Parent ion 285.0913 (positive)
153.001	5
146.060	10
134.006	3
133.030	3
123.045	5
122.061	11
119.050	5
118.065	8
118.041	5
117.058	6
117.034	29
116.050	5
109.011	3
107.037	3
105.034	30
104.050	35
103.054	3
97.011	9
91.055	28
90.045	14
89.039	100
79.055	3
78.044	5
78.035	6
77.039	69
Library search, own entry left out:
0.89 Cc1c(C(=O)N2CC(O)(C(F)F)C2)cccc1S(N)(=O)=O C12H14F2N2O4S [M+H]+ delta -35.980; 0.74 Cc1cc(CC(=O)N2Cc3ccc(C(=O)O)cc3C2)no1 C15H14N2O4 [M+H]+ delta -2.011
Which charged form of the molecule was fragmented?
[M+H]+
Formula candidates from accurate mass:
C13H12N6S (-1.4 ppm), C12H16N2O4S (+3.3 ppm), C10H18FO6P (+5.4 ppm), C11H19Cl2FN2O (-6.4 ppm); 40 CHNOPSFCl formulas within 10 ppm
Composition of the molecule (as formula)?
C12H16N2O4S
MS2 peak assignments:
104.050 C7H6N+, 89.039 C7H5+, 77.039 C6H5+
What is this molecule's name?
3-(3-hydroxy-3-methylazetidine-1-carbonyl)-2-methylbenzene-1-sulfonamide
Suggested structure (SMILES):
Cc1c(C(=O)N2CC(C)(O)C2)cccc1S(N)(=O)=O
MS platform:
Bruker timsTOF Pro 2
Collision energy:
60 eV
